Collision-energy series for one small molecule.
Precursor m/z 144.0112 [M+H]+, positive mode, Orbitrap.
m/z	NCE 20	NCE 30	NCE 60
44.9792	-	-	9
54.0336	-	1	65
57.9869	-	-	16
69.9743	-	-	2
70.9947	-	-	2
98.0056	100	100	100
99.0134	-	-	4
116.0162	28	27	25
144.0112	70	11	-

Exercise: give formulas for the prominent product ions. 116.0162 C4H6NOS+, 98.0056 C4H4NS+
Proposed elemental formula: C5H5NO2S
SMILES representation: O=C(O)Cc1nccs1
